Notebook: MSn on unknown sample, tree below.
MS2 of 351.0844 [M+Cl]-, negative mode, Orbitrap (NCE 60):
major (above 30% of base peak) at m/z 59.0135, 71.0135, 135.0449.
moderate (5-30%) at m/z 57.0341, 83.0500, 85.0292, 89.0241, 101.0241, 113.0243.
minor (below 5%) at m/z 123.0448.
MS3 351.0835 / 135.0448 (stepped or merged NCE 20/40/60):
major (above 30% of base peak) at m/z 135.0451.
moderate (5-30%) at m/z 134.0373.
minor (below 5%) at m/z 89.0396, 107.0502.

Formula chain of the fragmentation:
C14H20ClO8-, minus C6H13ClO6 gives C8H7O2-
Question: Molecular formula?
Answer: C14H20O8
Question: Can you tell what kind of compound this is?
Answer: Carbohydrates and carbohydrate conjugates
Question: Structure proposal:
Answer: OCC1OC(OCCc2ccc(O)c(O)c2)C(O)C(O)C1O
Question: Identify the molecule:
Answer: dopaol beta-D-glucoside
Question: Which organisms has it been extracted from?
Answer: Sargentodoxa cuneata, Marchantia polymorpha, Aconitum napellus and 4 more
